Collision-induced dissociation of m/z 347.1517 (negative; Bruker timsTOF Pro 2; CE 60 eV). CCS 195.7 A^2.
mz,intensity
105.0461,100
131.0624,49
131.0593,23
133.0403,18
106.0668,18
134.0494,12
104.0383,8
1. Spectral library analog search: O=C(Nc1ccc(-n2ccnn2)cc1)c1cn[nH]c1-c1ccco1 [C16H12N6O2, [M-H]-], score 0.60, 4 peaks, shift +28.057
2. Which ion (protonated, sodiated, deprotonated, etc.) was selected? [M-H]-
3. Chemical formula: C20H20N4O2
4. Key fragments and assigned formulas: 134.0494 C7H6N2O-; 133.0403 C7H5N2O-; 131.0624 C8H7N2-; 106.0668 C7H8N-; 105.0461 C6H5N2-
5. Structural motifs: aniline nitrogen; carbamate; benzene ring; pyrazole
6. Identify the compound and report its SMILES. Cc1cccc(-c2[nH]ncc2CNc2ccc(N3CCOC3=O)cc2)c1
7. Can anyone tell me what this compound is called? 3-[4-({[5-(3-methylphenyl)-1H-pyrazol-4-yl]methyl}amino)phenyl]-1,3-oxazolidin-2-one
